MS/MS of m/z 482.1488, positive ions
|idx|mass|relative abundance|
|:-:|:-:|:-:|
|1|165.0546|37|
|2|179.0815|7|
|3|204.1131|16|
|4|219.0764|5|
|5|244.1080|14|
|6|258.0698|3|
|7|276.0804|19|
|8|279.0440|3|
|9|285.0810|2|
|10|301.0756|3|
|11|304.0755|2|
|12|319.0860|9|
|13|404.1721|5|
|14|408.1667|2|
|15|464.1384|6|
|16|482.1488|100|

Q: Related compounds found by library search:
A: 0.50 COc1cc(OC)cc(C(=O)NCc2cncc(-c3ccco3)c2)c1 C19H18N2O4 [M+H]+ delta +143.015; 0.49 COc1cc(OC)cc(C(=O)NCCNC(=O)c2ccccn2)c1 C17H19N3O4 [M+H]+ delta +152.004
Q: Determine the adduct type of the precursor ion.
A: [M+H]+
Q: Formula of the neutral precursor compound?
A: C23H23N5O5S
Q: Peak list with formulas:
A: 276.0804 C13H14N3O2S+, 244.1080 C13H14N3O2+, 204.1131 C11H14N3O+
Q: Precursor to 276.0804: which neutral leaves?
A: C10H10N2O3
Q: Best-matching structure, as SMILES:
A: COc1ccc(-c2nnc(SCC(=O)Nc3c(C)n(C)n(-c4ccccc4)c3=O)o2)cc1OC
Q: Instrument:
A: Orbitrap ID-X
Q: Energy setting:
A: NCE 20
